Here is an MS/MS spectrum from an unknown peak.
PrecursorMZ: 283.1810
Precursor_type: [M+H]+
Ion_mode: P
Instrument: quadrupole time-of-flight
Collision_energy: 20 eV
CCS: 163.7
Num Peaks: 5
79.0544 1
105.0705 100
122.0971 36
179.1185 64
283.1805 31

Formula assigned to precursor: C18H23N2O+. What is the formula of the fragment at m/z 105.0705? C8H9+. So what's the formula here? C18H22N2O. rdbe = 9. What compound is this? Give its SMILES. CC(c1ccccc1)N(C)C(=O)NCCc1ccccc1.
